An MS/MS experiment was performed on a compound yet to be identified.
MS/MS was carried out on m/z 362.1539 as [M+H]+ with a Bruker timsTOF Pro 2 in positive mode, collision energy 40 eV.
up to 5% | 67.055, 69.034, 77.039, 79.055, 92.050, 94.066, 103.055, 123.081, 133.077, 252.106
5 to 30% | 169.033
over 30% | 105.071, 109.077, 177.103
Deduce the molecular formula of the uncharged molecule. C18H23N3O3S
SMILES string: Cc1ccc(S(=O)(=O)NC2(c3noc(C4CC4)n3)CCCC2)cc1C
